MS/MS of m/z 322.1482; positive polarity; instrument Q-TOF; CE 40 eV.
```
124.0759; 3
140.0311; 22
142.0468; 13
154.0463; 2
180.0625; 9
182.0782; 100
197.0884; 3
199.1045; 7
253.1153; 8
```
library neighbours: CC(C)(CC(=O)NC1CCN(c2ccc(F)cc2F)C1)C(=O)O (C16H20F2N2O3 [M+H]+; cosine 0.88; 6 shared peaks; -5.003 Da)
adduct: [M+H]+
candidate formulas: C10H23N7OS2 (+1.2 ppm), C15H17F2N5O (+2.5 ppm), C17H23NO3S (+3.3 ppm), C11H23ClF3N3O2 (-6.7 ppm), C14H19N5O4 (-8.7 ppm); 30 CHNOPSFCl formulas within 10 ppm
formula: C15H17F2N5O
name: N-[1-(2,4-difluorophenyl)pyrrolidin-3-yl]-3-(1H-1,2,4-triazol-1-yl)propanamide
smiles: O=C(CCn1cncn1)NC1CCN(c2ccc(F)cc2F)C1
